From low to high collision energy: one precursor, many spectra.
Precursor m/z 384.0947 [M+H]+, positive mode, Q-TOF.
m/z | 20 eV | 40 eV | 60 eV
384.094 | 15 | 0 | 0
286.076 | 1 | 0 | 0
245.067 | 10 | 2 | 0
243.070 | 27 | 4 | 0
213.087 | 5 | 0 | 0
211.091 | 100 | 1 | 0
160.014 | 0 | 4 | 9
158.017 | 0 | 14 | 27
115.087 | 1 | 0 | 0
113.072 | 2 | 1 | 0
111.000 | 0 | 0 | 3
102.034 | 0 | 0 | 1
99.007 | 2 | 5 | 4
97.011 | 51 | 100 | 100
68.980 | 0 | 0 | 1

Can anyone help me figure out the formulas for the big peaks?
243.070 C11H13ClFN2O+, 158.017 C7H6ClFN+, 97.011 C5H5S+
Elemental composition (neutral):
C17H19ClFN3O2S
Any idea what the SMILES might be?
CCN(CC(=O)NCc1cccs1)CC(=O)Nc1cc(Cl)ccc1F
